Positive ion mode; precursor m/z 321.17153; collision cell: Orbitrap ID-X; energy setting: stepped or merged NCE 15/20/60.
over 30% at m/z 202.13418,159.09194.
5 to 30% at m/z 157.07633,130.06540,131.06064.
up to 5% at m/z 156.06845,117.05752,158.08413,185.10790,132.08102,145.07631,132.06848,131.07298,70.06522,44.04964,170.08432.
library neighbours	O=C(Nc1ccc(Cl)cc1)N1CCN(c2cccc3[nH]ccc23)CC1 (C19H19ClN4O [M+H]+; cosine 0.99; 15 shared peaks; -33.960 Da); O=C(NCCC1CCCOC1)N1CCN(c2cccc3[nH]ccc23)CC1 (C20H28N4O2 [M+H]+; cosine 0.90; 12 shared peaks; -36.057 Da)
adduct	[M+H]+
formula	C19H20N4O
fragments	202.13418 C12H16N3+; 159.09194 C10H11N2+; 157.07633 C10H9N2+
rdbe	12
smiles	O=C(Nc1ccccc1)N1CCN(c2cccc3[nH]ccc23)CC1
name	iGOT1-01
